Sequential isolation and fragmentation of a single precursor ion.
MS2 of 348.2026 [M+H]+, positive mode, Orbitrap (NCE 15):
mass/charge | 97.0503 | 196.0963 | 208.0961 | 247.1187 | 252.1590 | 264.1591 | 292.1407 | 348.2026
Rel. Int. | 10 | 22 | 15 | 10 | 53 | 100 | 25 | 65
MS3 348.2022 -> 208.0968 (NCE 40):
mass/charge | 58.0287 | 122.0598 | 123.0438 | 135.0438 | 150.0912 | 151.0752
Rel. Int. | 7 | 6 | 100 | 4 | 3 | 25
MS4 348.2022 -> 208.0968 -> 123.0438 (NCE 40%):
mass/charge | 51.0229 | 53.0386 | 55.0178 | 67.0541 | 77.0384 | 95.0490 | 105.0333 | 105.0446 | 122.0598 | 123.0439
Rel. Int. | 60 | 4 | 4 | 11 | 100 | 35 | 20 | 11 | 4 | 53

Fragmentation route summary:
C17H26N5O3+ -(C6H12N4)-> C11H14NO3+
formula: C17H25N5O3
smiles: CCOc1cc(CNc2ncn[nH]2)ccc1OCC(=O)NC(C)(C)C
